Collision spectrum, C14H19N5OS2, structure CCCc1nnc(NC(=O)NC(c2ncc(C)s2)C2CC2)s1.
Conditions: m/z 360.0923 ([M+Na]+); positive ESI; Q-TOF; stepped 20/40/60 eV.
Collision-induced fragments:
{"moz": [68.0473,82.0652,109.1017,151.0852,166.0430,166.0957,191.0624,192.0193,197.1375,217.0353,217.0410,225.1360],
 "y": [4,5,4,3,4,4,100,39,3,8,14,14]}
CCS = 191.8
